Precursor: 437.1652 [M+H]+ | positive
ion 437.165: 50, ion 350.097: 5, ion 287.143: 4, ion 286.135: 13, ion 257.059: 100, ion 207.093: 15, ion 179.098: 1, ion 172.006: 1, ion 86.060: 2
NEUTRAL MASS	436.1581
FORMULA	C20H25FN4O4S
FRAGMENTS	286.135 C16H17FN3O+; 257.059 C10H13N2O4S+; 207.093 C11H12FN2O+
SMILES	n1(C)cc(S(=O)(=O)N2CCOCC2)cc1C(=O)N1CCN(c2ccc(F)cc2)CC1
NAME	4-({5-[4-(4-FLUOROPHENYL)PIPERAZINE-1-CARBONYL]-1-METHYL-1H-PYRROL-3-YL}SULFONYL)MORPHOLINE
INSTRUMENT	Orbitrap ID-X
COLLISION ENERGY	NCE 20%
